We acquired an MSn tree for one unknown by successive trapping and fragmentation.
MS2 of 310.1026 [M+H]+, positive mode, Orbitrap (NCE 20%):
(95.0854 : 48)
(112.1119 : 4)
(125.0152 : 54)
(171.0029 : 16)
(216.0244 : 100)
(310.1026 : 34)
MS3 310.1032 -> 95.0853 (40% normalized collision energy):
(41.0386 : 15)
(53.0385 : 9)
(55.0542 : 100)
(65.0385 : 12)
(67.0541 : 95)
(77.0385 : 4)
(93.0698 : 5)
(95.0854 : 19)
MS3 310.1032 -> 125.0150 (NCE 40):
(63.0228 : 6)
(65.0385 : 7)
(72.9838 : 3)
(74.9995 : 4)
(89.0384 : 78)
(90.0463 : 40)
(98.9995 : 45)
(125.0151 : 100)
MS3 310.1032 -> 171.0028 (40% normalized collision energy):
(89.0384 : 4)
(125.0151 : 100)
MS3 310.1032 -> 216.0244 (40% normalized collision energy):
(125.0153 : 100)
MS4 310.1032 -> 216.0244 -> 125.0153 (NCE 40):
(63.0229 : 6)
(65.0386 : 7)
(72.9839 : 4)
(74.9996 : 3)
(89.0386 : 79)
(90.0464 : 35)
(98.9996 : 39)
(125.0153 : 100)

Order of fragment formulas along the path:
C16H21ClNOS+ -(C9H10ClNOS)-> C7H11+
C16H21ClNOS+ -(C9H15NOS)-> C7H6Cl+
C16H21ClNOS+ -(C8H13NO)-> C8H8ClS+
C16H21ClNOS+ -(C7H10)-> C9H11ClNOS+ -(C2H5NOS)-> C7H6Cl+
Neutral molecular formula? C16H20ClNOS
Proposed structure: O=C(CSCc1ccccc1Cl)NC1CC2CCC1C2
